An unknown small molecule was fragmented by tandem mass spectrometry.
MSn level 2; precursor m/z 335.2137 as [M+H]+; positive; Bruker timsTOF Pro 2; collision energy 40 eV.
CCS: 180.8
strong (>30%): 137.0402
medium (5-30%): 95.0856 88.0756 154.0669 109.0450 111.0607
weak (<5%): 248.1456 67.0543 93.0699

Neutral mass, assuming [M+H]+: 335.2137 - 1.0073 = 334.2064 Da.
Candidates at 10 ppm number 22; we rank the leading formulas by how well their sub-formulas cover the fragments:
C19H27FN2O2 +2.3 ppm, 100%
C14H28ClFN6 +4.9 ppm, 96%
C11H26N8O4 -3.8 ppm, 92%
C22H26N2O +5.7 ppm, 92%
C24H27F -9.7 ppm, 78%
Scoring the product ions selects C19H27FN2O2 (mass error +2.3 ppm, RDBE 7).
Annotated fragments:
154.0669 C8H9FNO+, loss of C11H19NO
137.0402 C8H6FO+, loss of C11H22N2O
109.0450 C7H6F+, loss of C12H22N2O2; fluorobenzyl
95.0856 C7H11+, loss of C12H17FN2O2
88.0756 C4H10NO+, loss of C15H18FNO
Q: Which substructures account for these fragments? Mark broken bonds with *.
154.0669 *NC(=O)c1ccc(C)c(F)c1
137.0402 *C(=O)c1ccc(C)c(F)c1
109.0450 *c1ccc(C)c(F)c1
95.0856 *CC1(*)CCCCC1
Spectrum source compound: Cc1ccc(C(=O)NCC2(N3CCOCC3)CCCCC2)cc1F, C19H27FN2O2.
